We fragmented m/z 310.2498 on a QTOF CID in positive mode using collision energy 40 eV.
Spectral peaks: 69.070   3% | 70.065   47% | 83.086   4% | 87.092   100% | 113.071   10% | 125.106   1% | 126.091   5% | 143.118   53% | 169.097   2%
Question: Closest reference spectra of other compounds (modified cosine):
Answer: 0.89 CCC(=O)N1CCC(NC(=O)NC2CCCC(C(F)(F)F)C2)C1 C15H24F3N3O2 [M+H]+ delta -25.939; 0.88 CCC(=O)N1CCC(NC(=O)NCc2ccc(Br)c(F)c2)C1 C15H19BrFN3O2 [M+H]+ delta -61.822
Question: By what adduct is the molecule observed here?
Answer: [M+H]+
Question: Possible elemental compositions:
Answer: C10H31N9S (+0.7 ppm), C17H31N3O2 (+2.9 ppm), C12H32ClN7 (+5.7 ppm), C10H28FN9O (+7.9 ppm); 6 CHNOPSFCl formulas within 10 ppm
Question: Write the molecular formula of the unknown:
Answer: C17H31N3O2
Question: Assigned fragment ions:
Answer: 143.118 C7H15N2O+; 126.091 C7H12NO+; 113.071 C5H9N2O+; 87.092 C4H11N2+; 83.086 C6H11+; 70.065 C4H8N+
Question: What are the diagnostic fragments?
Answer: 70.065 = pyrrolinium (proline/pyrrolidine immonium)
Question: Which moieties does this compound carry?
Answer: amide, urea, pyrrolidine
Question: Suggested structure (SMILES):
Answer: CCC(=O)N1CCC(NC(=O)NC(C)CC2CCCCC2)C1
Question: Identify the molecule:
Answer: 1-[(2R)-1-cyclohexylpropan-2-yl]-3-(1-propanoylpyrrolidin-3-yl)urea
